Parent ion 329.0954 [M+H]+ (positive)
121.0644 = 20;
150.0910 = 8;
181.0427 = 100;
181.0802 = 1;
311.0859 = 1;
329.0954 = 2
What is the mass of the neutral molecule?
328.0882
Formula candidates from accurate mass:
C17H16N2O3S (-0.1 ppm), C14H20ClF3OS (+1.8 ppm), C10H10F6N6 (+3.1 ppm); 37 CHNOPSFCl formulas within 5 ppm
What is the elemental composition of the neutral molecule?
C17H16N2O3S
Elemental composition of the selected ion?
C17H17N2O3S+
Which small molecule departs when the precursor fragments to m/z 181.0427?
C9H8O2
Any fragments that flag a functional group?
121.0644 = methoxybenzyl
Enter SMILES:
COc1ccc(CC(=O)NCc2cc(-c3cccs3)on2)cc1
Instrument:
Orbitrap ID-X
CE:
NCE 20%
